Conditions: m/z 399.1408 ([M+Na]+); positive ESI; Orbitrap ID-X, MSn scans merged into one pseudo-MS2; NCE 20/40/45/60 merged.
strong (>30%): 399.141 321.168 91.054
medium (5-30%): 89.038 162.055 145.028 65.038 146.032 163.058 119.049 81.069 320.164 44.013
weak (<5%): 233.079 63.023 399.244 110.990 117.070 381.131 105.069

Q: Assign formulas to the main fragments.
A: 233.079 C11H14NaO4+; 145.028 C9H5O2+; 119.049 C8H7O+; 91.054 C7H7+; 89.038 C7H5+; 81.069 C6H9+; 65.038 C5H5+; 63.023 C5H3+
Q: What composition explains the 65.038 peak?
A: C5H5+
Q: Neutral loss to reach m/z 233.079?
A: C9H10O3
Q: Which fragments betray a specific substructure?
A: 91.054 = benzyl/tropylium
Q: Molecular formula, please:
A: C20H24O7
Q: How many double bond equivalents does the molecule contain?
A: 9
Q: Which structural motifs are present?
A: ester; alcohol; methoxy; benzene ring
Q: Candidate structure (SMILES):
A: CCOC(=O)C(Oc1ccccc1OC)C(O)c1ccc(OC)c(OC)c1
